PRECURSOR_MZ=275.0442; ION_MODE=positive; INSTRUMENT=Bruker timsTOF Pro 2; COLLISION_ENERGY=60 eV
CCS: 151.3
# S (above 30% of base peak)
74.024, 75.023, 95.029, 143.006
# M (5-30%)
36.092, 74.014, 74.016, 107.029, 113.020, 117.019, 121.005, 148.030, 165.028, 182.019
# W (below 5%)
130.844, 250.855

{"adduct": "[M+H]+", "formula": "C11H6F4N2O2", "smiles": "O=C(O)c1cnn(-c2cccc(F)c2)c1C(F)(F)F"}
